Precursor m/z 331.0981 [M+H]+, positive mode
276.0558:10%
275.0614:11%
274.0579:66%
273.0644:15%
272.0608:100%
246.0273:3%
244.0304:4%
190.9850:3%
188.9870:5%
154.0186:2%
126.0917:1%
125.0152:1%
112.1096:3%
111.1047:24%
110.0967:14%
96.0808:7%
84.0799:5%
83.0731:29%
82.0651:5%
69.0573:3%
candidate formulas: C15H20Cl2N2O2 (+1.9 ppm), C14H20ClN2O3P (+2.5 ppm), C16H20F2OS2 (-4.7 ppm); 84 CHNOPSFCl formulas within 10 ppm
formula: C15H20Cl2N2O2
groups: amide, tertiary amine, benzene ring, piperidine, aryl chloride
smiles: C1CCCC(C(=O)NC)N1CCOc1cc(Cl)cc(Cl)c1
instrument: Bruker timsTOF Pro 2
collision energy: 40 eV
ccs: 179.5
